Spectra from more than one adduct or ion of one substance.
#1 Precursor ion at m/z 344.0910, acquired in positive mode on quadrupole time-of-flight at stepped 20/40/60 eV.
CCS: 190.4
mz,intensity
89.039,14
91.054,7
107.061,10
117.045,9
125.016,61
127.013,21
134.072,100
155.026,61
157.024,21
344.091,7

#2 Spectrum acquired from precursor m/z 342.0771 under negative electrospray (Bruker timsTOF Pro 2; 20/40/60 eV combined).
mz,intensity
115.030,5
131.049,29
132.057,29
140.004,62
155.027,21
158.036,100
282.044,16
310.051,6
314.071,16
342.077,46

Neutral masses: 343.0837 from 344.0910 as [M+H]+, 343.0844 from 342.0771 as [M-H]-.
- Which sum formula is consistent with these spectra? C16H14ClN5O2
- Assign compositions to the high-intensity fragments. from the [M+H]+ precursor, 155.026 C8H8ClO+, 125.016 C7H6Cl+, 91.054 C7H7+, 89.039 C7H5+
- Compound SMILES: COc1ccc(Cl)cc1CC(=O)Nc1cccc(-n2cnnn2)c1
